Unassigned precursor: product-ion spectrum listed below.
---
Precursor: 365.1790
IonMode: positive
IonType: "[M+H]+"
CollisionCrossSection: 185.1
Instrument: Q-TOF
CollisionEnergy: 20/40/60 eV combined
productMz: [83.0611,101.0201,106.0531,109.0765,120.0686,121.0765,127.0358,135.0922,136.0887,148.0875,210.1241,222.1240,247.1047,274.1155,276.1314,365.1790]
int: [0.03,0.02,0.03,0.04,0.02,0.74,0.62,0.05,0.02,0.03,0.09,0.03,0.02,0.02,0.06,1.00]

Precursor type [M+H]+; M(neutral) = 365.1790 - 1.0073 = 364.1717 Da.
Of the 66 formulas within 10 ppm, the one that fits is C18H22F2N4O2 (+1.8 ppm, RDBE 9).
Main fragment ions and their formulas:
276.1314 C15H16F2N3+, loss of C3H7NO2
210.1241 C10H16N3O2+, loss of C8H7F2N
135.0922 C8H11N2+, loss of C10H12F2N2O2
127.0358 C7H5F2+, loss of C11H18N4O2
121.0765 C7H9N2+, loss of C11H14F2N2O2
109.0765 C6H9N2+, loss of C12H14F2N2O2
Explained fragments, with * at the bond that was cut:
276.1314 *C1CN(Cc2ccc(F)cc2F)CC1c1nccn1C
127.0358 *Cc1ccc(F)cc1F
109.0765 *CC(*)c1nccn1C
The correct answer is N-[(3S,4R)-1-[(2,4-difluorophenyl)methyl]-4-(1-methyl-1H-imidazol-2-yl)pyrrolidin-3-yl]-2-methoxyacetamide, C18H22F2N4O2, SMILES COCC(=O)NC1CN(Cc2ccc(F)cc2F)CC1c1nccn1C.
